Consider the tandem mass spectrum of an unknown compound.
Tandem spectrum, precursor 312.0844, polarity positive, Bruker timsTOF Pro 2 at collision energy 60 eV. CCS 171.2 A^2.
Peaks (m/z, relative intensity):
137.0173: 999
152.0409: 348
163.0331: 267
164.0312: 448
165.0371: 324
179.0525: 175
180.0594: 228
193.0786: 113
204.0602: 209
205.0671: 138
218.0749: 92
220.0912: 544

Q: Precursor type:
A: [M+H]+
Q: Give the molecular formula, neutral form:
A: C13H17N3O2S2
Q: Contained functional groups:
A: aniline nitrogen, thiophene, pyrimidine
Q: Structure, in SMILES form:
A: CCc1cc2c(NCC3CCS(=O)(=O)C3)ncnc2s1
